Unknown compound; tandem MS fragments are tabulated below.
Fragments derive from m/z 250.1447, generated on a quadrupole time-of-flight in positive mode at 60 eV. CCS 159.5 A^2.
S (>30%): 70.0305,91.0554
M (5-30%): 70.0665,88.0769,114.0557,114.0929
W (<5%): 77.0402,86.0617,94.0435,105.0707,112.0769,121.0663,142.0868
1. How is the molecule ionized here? [M+H]+
2. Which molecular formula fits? C14H19NO3
3. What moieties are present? amide, benzene ring, morpholine
4. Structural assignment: c1cccc(C)c1OCCC(=O)N1CCOCC1
